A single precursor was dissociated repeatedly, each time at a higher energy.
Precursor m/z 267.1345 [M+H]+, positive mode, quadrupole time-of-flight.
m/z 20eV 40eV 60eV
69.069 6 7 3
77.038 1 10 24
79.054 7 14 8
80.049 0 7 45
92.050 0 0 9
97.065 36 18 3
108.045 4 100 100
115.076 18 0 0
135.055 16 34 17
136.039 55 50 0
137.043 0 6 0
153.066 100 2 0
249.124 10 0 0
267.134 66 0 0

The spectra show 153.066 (C7H9N2O2+) as the strongest signal at low energy, with 108.045 (C6H6NO+) taking its place at high energy.
{"formula": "C13H18N2O4", "smiles": "c1(O)cc(C)cnc1C(=O)NC1(CCO)CCOC1"}
